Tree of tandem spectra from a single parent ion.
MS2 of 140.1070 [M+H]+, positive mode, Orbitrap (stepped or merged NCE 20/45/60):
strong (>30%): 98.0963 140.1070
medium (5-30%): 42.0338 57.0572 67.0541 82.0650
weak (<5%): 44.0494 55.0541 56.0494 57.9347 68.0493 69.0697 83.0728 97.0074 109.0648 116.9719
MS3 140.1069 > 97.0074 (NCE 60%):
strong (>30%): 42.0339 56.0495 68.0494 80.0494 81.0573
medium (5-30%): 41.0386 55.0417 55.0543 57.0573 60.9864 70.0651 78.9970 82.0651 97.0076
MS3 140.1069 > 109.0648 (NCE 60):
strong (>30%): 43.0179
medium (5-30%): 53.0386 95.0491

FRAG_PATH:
C8H14NO+ -(H13NO)-> C8H+
C8H14NO+ -(CH5N)-> C7H9O+
Formula: C8H13NO
Smiles: CN1C2CCC1CC(=O)C2
Name: (1R,5S)-8-methyl-8-azabicyclo[3.2.1]octan-3-one
